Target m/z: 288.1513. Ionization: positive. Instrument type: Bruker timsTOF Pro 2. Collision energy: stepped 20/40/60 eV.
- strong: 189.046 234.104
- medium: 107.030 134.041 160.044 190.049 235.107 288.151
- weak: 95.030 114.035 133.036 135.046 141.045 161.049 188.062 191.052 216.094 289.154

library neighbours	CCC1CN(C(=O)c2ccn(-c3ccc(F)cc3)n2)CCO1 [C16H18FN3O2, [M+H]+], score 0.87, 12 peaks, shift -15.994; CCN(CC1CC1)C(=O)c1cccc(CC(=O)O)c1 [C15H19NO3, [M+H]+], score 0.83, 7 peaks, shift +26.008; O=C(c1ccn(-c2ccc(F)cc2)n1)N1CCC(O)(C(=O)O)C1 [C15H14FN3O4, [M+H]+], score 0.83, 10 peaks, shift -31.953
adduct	[M+H]+
neutral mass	287.1434
candidate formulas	C16H18FN3O (+2.2 ppm), C11H18F5N3 (+6.7 ppm), C12H24ClF2NO2 (-8.1 ppm), C13H22FN3OS (-9.5 ppm); 17 CHNOPSFCl formulas within 10 ppm
formula	C16H18FN3O
rdbe	9
groups	amide, benzene ring, pyrazole, aryl fluoride
smiles	c1cn(-c2cccc(F)c2)nc1C(=O)N(CC)C1CCC1
